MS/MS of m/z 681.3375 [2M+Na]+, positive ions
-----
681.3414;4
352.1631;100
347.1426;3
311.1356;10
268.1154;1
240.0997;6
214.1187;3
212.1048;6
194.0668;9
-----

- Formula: C18H23N3O3
- Propose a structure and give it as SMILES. Cc1noc(C)c1NC(=O)N(CCCO)C1CCc2ccccc21
- MS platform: Bruker timsTOF Pro 2
- Collision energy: 20/40/60 eV combined
- Collision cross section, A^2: 258.0
